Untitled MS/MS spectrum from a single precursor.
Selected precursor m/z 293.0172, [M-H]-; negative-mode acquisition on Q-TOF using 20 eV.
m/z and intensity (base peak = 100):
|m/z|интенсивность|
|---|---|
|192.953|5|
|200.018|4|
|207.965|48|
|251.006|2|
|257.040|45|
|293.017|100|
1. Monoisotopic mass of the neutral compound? 294.0241
2. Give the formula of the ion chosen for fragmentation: C10H11ClFN2O3S-
3. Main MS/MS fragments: 257.040 C10H10FN2O3S-; 207.965 C6H4ClFNO2S-; 200.018 C8H7FNO2S-; 192.953 C6H3ClFO2S-
4. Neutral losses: ClH (hydrogen chloride) to 257.040
5. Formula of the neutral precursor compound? C10H12ClFN2O3S
6. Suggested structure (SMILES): CNC(=O)CCNS(=O)(=O)c1ccc(F)cc1Cl
